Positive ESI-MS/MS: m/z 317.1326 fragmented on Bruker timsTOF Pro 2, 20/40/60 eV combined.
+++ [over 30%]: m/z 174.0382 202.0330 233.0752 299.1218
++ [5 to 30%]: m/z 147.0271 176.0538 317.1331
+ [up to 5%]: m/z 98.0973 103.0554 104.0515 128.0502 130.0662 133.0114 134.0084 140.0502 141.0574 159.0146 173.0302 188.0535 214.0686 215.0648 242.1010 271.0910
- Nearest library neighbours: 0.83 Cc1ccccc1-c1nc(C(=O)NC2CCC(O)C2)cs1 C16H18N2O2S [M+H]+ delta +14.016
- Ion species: [M+H]+
- Give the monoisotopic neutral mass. 316.1245
- Suggest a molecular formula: C17H20N2O2S
- Annotated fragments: 299.1218 C17H19N2OS+, 233.0752 C12H13N2OS+, 202.0330 C11H8NOS+, 176.0538 C10H10NS+, 174.0382 C10H8NS+, 173.0302 C10H7NS+, 159.0146 C9H5NS+, 98.0973 C6H12N+
- Top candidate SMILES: Cc1csc(-c2cccc(C(=O)N(C)CC3(CO)CC3)c2)n1
